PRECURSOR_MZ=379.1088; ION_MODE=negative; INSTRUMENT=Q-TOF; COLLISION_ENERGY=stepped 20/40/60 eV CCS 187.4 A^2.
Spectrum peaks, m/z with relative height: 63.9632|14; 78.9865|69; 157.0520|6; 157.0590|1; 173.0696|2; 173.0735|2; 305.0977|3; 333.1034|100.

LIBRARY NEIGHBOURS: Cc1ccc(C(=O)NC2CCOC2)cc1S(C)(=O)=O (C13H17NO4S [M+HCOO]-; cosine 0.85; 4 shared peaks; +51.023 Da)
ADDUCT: [M+HCOO]-
NEUTRAL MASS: 334.1100
FORMULA: C15H18N4O3S
PRECURSOR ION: C16H19N4O5S-
FRAGMENTS: 333.1034 C15H17N4O3S-; 157.0520 C8H5N4-; 78.9865 CH3O2S-; 63.9632 O2S-
SMILES: CS(=O)(=O)C1CCN(C(=O)Cn2cc(-c3ccccc3)nn2)C1
